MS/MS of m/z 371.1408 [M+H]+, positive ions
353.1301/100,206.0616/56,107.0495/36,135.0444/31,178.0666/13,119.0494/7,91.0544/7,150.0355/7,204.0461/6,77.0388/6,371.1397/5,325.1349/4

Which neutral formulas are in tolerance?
C20H19FN2O4 (+1.7 ppm), C15H20ClFN6O2 (+4.0 ppm), C15H28ClFN2OS2 (+5.3 ppm), C15H28ClO6P (+6.3 ppm), C13H24F2N4O2S2 (+7.2 ppm); 106 CHNOPSFCl formulas within 10 ppm
Which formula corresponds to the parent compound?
C20H19FN2O4
Signature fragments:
91.0544 = benzyl/tropylium; 77.0388 = phenyl
Rings/DBs:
12
Which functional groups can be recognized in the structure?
carboxylic acid; amide; lactam; benzene ring; aryl fluoride
SMILES:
CN(Cc1ccc(C(=O)O)cc1)C(=O)c1cc(N2CCCC2=O)ccc1F
Which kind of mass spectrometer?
Bruker timsTOF Pro 2
Which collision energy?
stepped 20/40/60 eV
Collision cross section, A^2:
187.2
